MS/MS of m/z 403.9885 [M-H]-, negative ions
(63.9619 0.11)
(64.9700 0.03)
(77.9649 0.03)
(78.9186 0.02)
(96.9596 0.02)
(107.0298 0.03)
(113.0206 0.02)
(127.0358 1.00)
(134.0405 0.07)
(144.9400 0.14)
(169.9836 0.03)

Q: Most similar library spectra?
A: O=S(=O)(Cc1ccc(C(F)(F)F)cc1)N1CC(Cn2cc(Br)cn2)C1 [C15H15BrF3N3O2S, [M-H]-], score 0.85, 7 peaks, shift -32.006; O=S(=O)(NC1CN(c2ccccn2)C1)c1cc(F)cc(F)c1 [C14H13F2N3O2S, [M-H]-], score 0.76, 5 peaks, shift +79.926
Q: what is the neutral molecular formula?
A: C14H14BrF2N3O2S
Q: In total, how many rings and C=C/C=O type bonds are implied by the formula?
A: 8
Q: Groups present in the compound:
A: sulfonamide, benzene ring, pyrazole, aryl fluoride, aryl bromide
Q: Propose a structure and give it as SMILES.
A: O=S(=O)(Cc1cc(F)ccc1F)N1CC(Cn2cc(Br)cn2)C1
Q: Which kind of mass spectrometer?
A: Orbitrap ID-X
Q: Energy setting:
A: NCE 60
